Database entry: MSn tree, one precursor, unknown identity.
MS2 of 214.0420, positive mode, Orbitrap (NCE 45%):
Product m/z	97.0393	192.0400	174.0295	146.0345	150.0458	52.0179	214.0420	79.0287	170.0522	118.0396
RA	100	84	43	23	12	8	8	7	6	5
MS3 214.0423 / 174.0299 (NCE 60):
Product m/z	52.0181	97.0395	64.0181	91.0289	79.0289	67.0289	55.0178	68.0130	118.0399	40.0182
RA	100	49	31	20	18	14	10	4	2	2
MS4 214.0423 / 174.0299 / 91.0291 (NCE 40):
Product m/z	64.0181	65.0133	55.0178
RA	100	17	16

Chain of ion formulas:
C8H6F2N3O2+, minus F2H2 gives C8H4N3O2+
1. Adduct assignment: [M+H]+
2. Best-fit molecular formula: C8H5F2N3O2
3. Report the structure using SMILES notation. c1(C(F)F)nc2cnccn2c1C(=O)O
